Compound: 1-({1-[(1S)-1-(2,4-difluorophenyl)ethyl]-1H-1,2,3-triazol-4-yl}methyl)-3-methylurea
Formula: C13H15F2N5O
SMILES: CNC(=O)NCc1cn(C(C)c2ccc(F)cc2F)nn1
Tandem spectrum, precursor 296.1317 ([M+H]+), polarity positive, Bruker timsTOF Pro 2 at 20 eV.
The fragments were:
| mz | abundance [%] | label |
| --- | --- | --- |
| 82.041 | 6 |  |
| 99.067 | 100 | C3H7N4+ |
| 141.052 | 62 | C8H7F2+ |
| 156.088 | 6 | C5H10N5O+ |
| 194.078 | 18 |  |
| 222.085 | 2 | C11H10F2N3+ |
| 239.111 | 19 | C11H13F2N4+ |
CCS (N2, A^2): 242.1
